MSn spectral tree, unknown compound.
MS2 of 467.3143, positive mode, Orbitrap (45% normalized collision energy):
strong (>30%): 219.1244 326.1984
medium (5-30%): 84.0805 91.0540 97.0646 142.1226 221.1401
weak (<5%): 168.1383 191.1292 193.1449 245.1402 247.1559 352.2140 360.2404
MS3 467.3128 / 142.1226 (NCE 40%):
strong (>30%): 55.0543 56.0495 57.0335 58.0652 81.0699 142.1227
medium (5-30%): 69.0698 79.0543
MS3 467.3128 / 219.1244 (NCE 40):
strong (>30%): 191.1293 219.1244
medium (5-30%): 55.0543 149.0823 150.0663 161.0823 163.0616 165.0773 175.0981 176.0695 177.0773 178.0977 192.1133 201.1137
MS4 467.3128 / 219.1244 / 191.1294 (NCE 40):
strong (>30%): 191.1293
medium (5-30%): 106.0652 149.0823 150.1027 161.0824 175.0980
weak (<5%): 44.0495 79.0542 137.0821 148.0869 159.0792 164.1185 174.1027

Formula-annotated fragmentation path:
C26H39N6O2+, minus C18H23N5O gives C8H16NO+
C26H39N6O2+, minus C15H24N2O gives C11H15N4O+, minus CO gives C10H15N4+
{"adduct": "[M+H]+", "formula": "C26H38N6O2", "smiles": "CC(C)CNc1nc(N2CCN(CC3CCCOC3)CC2)ncc1C(=O)NCc1ccccc1"}
